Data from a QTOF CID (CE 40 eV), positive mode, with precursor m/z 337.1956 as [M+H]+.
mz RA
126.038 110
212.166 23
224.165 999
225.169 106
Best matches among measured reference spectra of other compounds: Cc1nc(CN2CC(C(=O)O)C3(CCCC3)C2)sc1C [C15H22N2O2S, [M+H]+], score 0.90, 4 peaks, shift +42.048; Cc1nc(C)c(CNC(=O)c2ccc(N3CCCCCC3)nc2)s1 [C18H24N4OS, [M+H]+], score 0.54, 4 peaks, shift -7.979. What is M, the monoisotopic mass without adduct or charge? 336.1871. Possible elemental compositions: C15H29FN2O3S (+0.1 ppm), C17H33ClO2S (-1.9 ppm), C18H28N2O2S (+3.5 ppm), C23H28S (-8.5 ppm), C19H29O3P (+8.6 ppm); 29 CHNOPSFCl formulas within 10 ppm. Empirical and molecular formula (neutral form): C18H28N2O2S. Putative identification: 2-{3-[(4,5-dimethyl-1,3-thiazol-2-yl)methyl]-3-azaspiro[5.5]undecan-9-yl}acetic acid. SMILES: Cc1nc(CN2CCC3(CCC(CC(=O)O)CC3)CC2)sc1C.
